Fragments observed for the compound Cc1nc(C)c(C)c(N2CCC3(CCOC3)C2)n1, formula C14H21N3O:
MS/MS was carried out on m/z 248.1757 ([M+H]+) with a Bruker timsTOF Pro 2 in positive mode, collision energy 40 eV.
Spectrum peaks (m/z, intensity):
> 68.050=0.06 (C4H6N+)
> 82.066=0.04 (C5H8N+)
> 97.066=0.06 (C6H9O+)
> 109.077=0.11 (C6H9N2+)
> 122.085=0.04 (C7H10N2+)
> 123.093=0.11 (C7H11N2+)
> 138.104=0.08 (C7H12N3+)
> 150.104=0.94 (C8H12N3+)
> 166.123=0.09
> 207.149=0.02
> 218.166=0.03 (C13H20N3+)
> 220.145=0.04 (C12H18N3O+)
> 248.176=1.00 (C14H22N3O+)
